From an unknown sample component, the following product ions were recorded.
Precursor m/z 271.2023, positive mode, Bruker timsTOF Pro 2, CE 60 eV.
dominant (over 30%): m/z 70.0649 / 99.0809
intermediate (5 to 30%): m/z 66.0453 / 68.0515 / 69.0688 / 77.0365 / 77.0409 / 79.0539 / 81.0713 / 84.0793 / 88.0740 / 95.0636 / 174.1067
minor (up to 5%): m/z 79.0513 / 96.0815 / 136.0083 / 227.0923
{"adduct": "[M+H]+", "formula": "C14H26N2O3", "smiles": "CC(C)OC1CC(NC(=O)NC2(C)CCCOC2)C1", "name": "1-(3-methyloxan-3-yl)-3-[(1s,3s)-3-(propan-2-yloxy)cyclobutyl]urea"}
